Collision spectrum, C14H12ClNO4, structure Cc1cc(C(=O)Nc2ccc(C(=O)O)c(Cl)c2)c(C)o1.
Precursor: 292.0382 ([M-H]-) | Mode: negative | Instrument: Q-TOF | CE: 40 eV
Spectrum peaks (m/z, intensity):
picco 65.999 int. 5
picco 90.036 int. 15 = C6H4N-
picco 95.050 int. 4 = C6H7O-
picco 126.012 int. 100 = C6H5ClN-
picco 134.024 int. 12 = C7H4NO2-
picco 170.002 int. 29 = C7H5ClNO2-
picco 197.048 int. 7 = C12H7NO2-
picco 212.074 int. 8 = C13H10NO2-
picco 233.025 int. 3 = C12H8ClNO2-
